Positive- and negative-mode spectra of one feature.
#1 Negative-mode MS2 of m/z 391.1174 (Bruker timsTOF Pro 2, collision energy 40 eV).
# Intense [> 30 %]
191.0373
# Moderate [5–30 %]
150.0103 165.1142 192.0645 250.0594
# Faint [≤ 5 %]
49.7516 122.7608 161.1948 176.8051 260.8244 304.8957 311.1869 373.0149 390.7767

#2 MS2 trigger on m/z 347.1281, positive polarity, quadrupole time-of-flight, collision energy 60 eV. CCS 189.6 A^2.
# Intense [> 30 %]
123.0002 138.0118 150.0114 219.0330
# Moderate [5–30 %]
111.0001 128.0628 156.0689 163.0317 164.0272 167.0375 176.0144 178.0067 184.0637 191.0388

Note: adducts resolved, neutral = 346.1192 from 391.1174 as [M+HCOO]-; 346.1208 from 347.1281 as [M+H]+.
formula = C17H19ClN4O2
fragments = from the [M+H]+ precursor, 219.0330 C11H8ClN2O+, 191.0388 C10H8ClN2+, 156.0689 C10H8N2+, 111.0001 C6H4Cl+
smiles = C(=O)(c1cn(-c2ccc(Cl)cc2)nc1C)N(C)C1CC(C(N)=O)C1
